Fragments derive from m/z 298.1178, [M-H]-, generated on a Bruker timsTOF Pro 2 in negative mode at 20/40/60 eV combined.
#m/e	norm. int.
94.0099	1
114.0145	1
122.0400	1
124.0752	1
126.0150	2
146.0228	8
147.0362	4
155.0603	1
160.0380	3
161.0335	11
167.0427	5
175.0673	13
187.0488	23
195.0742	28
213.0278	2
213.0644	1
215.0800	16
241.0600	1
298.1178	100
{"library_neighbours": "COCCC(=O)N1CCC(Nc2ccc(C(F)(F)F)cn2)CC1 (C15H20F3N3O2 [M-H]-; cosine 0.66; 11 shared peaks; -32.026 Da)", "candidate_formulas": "C14H16F3N3O (+1.8 ppm), C8H21N5O5S (-4.2 ppm), C11H25NO4S2 (+8.6 ppm), C9H23ClN5O2P (-9.1 ppm); 32 CHNOPSFCl formulas within 10 ppm", "formula": "C14H16F3N3O", "precursor_ion": "C14H15F3N3O-", "fragments": "215.0800 C10H10F3N2-; 195.0742 C10H9F2N2-; 187.0488 C8H6F3N2-; 175.0673 C10H8FN2-; 167.0427 C8H5F2N2-; 161.0335 C6H4F3N2-; 147.0362 C8H4FN2-; 146.0228 C6H3F3N-", "smiles": "O=C(NC1CC1)C1CCCN1c1ccc(C(F)(F)F)cn1"}
